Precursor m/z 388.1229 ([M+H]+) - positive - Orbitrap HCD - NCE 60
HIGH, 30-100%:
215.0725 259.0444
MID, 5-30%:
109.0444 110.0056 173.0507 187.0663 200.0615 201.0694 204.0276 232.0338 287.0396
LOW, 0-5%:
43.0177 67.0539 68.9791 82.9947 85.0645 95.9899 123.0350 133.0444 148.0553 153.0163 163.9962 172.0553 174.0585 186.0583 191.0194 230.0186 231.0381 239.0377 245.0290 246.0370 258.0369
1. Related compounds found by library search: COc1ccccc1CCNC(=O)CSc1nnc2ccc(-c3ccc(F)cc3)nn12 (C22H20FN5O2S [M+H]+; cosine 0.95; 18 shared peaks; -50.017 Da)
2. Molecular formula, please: C18H18FN5O2S
3. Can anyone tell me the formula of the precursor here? C18H19FN5O2S+
4. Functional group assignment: amide, thioether, benzene ring, aryl fluoride
5. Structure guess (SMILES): O=C(CSc1nnc2ccc(-c3ccc(F)cc3)nn12)NCC1CCCO1
